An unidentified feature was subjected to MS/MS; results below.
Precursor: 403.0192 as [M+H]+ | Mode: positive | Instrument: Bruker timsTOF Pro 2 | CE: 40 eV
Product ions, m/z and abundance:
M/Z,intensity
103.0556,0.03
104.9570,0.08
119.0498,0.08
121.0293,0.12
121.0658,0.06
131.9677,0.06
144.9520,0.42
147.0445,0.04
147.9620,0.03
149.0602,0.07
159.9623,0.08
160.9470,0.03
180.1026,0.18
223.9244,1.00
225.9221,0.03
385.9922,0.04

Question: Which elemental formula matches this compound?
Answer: C15H15ClN2O5S2
Question: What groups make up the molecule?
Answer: amide, sulfonamide, benzene ring, thiophene, aryl chloride
Question: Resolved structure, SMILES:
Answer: CN(CC1COc2ccccc2O1)C(=O)c1cc(Cl)sc1S(N)(=O)=O
